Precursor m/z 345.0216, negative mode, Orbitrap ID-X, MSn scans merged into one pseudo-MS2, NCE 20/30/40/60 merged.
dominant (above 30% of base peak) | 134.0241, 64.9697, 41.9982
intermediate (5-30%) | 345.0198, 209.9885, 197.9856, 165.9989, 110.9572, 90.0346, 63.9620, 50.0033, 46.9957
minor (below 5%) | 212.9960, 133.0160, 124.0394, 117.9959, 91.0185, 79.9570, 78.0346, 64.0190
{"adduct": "[M-H]-", "formula": "C12H14N2O6S2", "smiles": "CSCCC(NS(=O)(=O)c1ccc2[nH]c(=O)oc2c1)C(=O)O"}
